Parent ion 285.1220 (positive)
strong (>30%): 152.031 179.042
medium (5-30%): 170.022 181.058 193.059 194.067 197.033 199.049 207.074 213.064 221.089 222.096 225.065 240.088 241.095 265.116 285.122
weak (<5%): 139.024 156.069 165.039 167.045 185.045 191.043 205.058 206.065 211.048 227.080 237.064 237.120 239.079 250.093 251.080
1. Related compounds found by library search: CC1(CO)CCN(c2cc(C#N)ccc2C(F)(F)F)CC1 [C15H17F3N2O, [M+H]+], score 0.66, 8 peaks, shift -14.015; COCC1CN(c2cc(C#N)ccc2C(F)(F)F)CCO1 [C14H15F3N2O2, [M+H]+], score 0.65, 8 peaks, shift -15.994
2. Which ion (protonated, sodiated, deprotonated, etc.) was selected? [M+H]+
3. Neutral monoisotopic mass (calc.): 284.1136
4. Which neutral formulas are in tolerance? C11H17ClN6O (-1.8 ppm), C14H15F3N2O (+3.8 ppm), C11H22ClFN2OS (+7.7 ppm); 31 CHNOPSFCl formulas within 10 ppm
5. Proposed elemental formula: C14H15F3N2O
6. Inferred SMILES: CC1(C)CN(c2ccc(C#N)c(C(F)(F)F)c2)CCO1
7. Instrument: Bruker timsTOF Pro 2
8. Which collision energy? 40 eV
